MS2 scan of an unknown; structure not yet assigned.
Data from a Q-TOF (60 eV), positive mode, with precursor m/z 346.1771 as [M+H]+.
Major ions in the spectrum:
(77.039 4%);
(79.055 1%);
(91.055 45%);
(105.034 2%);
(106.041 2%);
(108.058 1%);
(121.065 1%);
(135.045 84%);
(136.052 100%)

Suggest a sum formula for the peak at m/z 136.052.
C6H6N3O+
m/z 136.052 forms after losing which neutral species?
C12H18O3
Are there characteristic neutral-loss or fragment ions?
91.055 = benzyl/tropylium; 77.039 = phenyl
From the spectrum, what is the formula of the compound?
C18H23N3O4
Which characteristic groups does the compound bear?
amide, methoxy, benzene ring, pyrazole
So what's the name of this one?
N-{1-[(2,3-dimethoxyphenyl)methyl]-1H-pyrazol-5-yl}oxane-4-carboxamide
Report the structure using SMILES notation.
c1(OC)cccc(Cn2nccc2NC(=O)C2CCOCC2)c1OC
